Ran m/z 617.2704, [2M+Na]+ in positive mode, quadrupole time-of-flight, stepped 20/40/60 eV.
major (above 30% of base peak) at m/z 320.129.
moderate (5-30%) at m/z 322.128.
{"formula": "C15H23NO3S"}
